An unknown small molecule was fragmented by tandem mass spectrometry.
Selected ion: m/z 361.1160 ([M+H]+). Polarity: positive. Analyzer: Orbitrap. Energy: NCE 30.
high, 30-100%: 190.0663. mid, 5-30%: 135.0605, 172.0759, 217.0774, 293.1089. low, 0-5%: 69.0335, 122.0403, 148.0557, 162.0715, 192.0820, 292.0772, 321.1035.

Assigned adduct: [M+H]+. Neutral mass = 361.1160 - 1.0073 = 360.1087 Da.
Formula: C19H15F3N2O2, +0.4 ppm, RDBE 12 (one of 55 candidates at 5 ppm).
Formulas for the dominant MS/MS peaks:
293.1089 C18H14FN2O+, loss of CH2F2O
217.0774 C12H10FN2O+, loss of C7H6F2O
190.0663 C11H9FNO+, loss of C8H7F2NO
172.0759 C11H10NO+, loss of C8H6F3NO
162.0715 C10H9FN+, loss of C9H7F2NO2
So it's O=C(NCCc1coc(-c2ccc(F)cc2)n1)C(F)(F)c1ccccc1, which fits C19H15F3N2O2.
